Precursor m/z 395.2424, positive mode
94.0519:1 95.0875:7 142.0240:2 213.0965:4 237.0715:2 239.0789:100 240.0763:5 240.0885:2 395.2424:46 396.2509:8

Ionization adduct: [M+Na]+. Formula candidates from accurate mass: C12H34FN8O2P (+1.5 ppm), C21H32N4O2 (+1.8 ppm), C15H34F2N4O4 (-4.4 ppm), C18H36N4O2S (-7.3 ppm), C19H31F3N4 (+8.3 ppm); 25 CHNOPSFCl formulas within 10 ppm. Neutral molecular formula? C21H32N4O2. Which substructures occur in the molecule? amide; secondary amine; urea; benzene ring; piperidine. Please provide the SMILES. CC1(C)CC(NC(=O)NCc2cccc(NC(=O)C3CC3)c2)CC(C)(C)N1. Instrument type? Bruker timsTOF Pro 2. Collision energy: 40 eV. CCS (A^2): 206.0.
